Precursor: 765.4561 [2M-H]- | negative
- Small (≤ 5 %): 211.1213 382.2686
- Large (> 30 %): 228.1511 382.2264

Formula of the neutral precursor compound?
C21H29N5O2
Identify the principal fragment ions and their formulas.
382.2264 C21H28N5O2-; 228.1511 C14H18N3-
Double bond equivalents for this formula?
10
Connectivity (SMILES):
CC(=O)N1CC(CNC(=O)NC(c2nc3ccccc3[nH]2)C2CCCCC2)C1
What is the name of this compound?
3-[(1-acetylazetidin-3-yl)methyl]-1-[(1H-1,3-benzodiazol-2-yl)(cyclohexyl)methyl]urea
Instrument:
Bruker timsTOF Pro 2
Which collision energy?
20/40/60 eV combined
Collision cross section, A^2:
276.1
